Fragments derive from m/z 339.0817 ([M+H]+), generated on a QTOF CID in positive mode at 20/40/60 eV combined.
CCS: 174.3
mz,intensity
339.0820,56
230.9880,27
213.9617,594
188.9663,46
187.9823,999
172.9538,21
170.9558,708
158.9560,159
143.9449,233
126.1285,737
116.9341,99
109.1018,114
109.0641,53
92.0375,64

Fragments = 213.9617 C6H5BrN3O+, 187.9823 C5H7BrN3+, 170.9558 C5H4BrN2+, 158.9560 C4H4BrN2+, 126.1285 C8H16N+, 109.1018 C8H13+, 109.0641 C7H9O+, 92.0375 C5H4N2+
Formula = C14H19BrN4O
Smiles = O=C(NCc1ncc(Br)cn1)NC1CC12CCCCC2
